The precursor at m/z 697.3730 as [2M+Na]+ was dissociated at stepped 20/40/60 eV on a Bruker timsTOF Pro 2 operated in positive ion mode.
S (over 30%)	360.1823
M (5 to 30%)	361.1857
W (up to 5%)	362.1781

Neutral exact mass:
337.1921
Molecular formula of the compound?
C18H28ClN3O
